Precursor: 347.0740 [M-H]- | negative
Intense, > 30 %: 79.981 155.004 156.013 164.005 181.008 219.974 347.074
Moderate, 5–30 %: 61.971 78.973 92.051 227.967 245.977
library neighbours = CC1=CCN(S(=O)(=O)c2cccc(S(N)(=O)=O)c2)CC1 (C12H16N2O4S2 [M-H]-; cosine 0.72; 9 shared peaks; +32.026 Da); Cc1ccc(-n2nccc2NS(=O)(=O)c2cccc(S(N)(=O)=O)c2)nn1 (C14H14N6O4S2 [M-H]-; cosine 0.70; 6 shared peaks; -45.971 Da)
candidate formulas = C13H20N2O5S2 (-0.3 ppm), C11H22FO7PS (+1.4 ppm), C14H13FN6O2S (+2.3 ppm), C13H18ClFN4O2S (-2.9 ppm), C13H23ClF2O2S2 (+4.8 ppm); 58 CHNOPSFCl formulas within 5 ppm
formula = C13H20N2O5S2
fragments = 227.967 C7H4N2O3S2-, 219.974 C6H6NO4S2-, 156.013 C6H6NO2S-, 155.004 C6H5NO2S-, 92.051 C6H6N-, 79.981 H2NO2S-, 78.973 HNO2S-, 61.971 NOS-
groups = methoxy; sulfonamide; benzene ring
smiles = C1(C)(C)C(NS(=O)(=O)c2cccc(S(N)(=O)=O)c2)CC1OC
instrument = Orbitrap ID-X, MSn scans merged into one pseudo-MS2
collision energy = NCE 20/30/40/60 merged
